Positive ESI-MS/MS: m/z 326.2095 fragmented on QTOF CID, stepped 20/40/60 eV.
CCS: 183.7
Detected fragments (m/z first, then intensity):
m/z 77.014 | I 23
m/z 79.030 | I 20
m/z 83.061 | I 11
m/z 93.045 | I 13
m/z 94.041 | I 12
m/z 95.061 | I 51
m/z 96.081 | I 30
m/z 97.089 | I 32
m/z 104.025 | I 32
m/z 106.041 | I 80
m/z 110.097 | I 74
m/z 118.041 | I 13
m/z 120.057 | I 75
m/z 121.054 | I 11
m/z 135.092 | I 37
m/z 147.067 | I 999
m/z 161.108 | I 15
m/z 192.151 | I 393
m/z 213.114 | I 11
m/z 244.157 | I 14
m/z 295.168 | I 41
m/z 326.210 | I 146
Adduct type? [M+H]+. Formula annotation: C17H23N7. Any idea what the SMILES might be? C1(CN(C)c2cnc(C#N)cn2)CCCN(C)C1c1ccnn1C.
